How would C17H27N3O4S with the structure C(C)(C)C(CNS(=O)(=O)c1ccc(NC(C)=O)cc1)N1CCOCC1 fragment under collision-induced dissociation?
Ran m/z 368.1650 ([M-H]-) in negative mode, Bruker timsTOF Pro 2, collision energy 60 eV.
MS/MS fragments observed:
91.043, 91 (C6H5N-); 92.051, 196 (C6H6N-); 118.030, 383 (C7H4NO-); 133.053, 1000 (C8H7NO-); 134.025, 200; 134.061, 344 (C8H8NO-); 148.066, 24 (C5H12N2OS-); 149.047, 51; 197.001, 147 (C7H5N2O3S-); 198.022, 44 (C8H8NO3S-)
CCS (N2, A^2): 192.1
